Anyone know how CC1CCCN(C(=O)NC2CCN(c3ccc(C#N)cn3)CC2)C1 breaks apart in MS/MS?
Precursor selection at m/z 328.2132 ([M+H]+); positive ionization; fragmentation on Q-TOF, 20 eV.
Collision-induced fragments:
ProductMz	Int.
100.1125	27
126.0917	39
186.1033	5
229.1090	100
328.2133	14
